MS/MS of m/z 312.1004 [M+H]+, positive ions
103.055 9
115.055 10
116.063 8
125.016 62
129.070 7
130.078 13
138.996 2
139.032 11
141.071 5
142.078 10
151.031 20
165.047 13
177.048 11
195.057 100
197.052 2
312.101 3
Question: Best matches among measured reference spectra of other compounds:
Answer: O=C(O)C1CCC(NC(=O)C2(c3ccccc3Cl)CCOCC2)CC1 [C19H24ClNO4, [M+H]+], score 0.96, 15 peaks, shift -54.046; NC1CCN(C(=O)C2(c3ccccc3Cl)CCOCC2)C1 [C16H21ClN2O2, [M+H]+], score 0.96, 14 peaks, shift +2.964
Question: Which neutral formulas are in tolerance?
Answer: C15H18ClNO4 (+2.2 ppm), C10H18FN3O5S (-6.4 ppm), C15H19Cl2N3 (-8.0 ppm), C14H15F2N3OS (+8.8 ppm), C9H16F2N5O3P (-8.9 ppm); 49 CHNOPSFCl formulas within 10 ppm
Question: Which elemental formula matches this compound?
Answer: C15H18ClNO4
Question: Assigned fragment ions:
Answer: 195.057 C11H12ClO+, 177.048 C11H10Cl+, 165.047 C10H10Cl+, 151.031 C9H8Cl+, 139.032 C8H8Cl+, 130.078 C10H10+, 125.016 C7H6Cl+, 115.055 C9H7+
Question: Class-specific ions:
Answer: 125.016 = chlorobenzyl
Question: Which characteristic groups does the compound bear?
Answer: carboxylic acid; amide; benzene ring; aryl chloride
Question: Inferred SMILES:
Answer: CN(CC(=O)O)C(=O)C1(c2ccccc2Cl)CCOCC1
Question: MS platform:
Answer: Bruker timsTOF Pro 2
Question: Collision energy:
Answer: 20/40/60 eV combined
Question: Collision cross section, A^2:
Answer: 240.6
